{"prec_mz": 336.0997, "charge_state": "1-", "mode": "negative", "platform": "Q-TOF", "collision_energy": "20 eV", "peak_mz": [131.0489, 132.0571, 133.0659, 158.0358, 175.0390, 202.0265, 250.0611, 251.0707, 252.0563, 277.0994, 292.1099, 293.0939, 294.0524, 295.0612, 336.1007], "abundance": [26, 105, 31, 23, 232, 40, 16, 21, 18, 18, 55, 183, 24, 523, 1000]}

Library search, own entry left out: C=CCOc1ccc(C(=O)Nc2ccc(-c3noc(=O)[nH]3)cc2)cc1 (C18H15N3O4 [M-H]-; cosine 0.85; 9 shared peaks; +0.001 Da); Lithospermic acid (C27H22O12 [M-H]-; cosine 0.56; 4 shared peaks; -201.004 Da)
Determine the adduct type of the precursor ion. [M-H]-
Candidate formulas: C12H21Cl2N5O2 (-0.8 ppm), C18H15N3O4 (+2.1 ppm), C13H21FNO6P (-6.2 ppm); 69 CHNOPSFCl formulas within 10 ppm
What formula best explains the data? C18H15N3O4
Inferred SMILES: C=CCOc1ccc(C(=O)Nc2cccc(-c3noc(=O)[nH]3)c2)cc1
